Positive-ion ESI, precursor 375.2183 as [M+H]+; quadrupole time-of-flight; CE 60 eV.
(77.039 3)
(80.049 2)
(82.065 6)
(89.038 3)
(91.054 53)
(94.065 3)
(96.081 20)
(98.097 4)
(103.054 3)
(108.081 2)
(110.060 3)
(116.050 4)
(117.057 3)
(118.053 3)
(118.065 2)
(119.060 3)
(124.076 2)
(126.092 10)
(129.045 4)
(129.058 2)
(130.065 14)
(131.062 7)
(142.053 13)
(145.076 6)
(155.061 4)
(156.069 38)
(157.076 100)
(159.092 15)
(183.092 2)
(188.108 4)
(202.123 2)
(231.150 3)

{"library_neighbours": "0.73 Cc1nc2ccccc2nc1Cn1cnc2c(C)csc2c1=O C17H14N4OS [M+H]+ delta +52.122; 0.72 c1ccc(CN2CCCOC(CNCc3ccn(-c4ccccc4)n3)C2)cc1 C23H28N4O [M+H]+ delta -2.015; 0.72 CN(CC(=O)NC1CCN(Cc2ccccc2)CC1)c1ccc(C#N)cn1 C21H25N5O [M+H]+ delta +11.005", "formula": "C23H26N4O", "diagnostic_ions": "91.054 = benzyl/tropylium", "rdbe": "13", "smiles": "C(=O)(NCc1ccccc1)C1CCN(Cc2nc3ccccc3nc2C)CC1"}
